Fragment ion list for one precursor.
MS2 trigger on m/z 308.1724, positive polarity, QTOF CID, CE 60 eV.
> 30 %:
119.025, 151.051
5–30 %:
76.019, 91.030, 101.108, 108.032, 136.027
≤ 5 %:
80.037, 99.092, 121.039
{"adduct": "[M+H]+", "neutral_mass": "307.1644", "precursor_ion": "C14H22N5O3+", "fragments": "151.051 C7H7N2O2+, 119.025 C6H3N2O+, 91.030 C5H3N2+", "formula": "C14H21N5O3", "rdbe": "7", "groups": "amide, methoxy, tertiary amine, urea, pyridine, piperazine", "smiles": "COc1cc(NC(=O)NCC(=O)N2CCN(C)CC2)ccn1"}
